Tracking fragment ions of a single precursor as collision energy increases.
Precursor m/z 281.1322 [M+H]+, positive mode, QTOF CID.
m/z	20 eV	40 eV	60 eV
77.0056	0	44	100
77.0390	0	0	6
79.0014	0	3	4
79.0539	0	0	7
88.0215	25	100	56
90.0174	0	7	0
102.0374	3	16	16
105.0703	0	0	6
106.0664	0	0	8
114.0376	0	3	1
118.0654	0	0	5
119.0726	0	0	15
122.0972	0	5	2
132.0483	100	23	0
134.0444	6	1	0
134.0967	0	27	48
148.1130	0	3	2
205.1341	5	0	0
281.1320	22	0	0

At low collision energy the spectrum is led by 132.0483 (C5H10NOS+); at high energy, 77.0056 (C2H5OS+) takes over.
Fragments	134.0967 C9H12N+, 132.0483 C5H10NOS+, 119.0726 C8H9N+, 102.0374 C4H8NS+, 88.0215 C3H6NS+, 77.0056 C2H5OS+
Formula	C14H20N2O2S
Smiles	CCc1cccc(NC(=O)CN2CCS(=O)CC2)c1
Name	N-(3-ethylphenyl)-2-(1-oxo-1lambda4-thiomorpholin-4-yl)acetamide
